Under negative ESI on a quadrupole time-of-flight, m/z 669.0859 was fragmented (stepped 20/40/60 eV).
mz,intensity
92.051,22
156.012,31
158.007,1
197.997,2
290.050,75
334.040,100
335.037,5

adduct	[2M-H]-
formula	C15H13NO6S
smiles	c1(NS(=O)(=O)c2cc3c(c(C(=O)O)c2)OCCO3)ccccc1
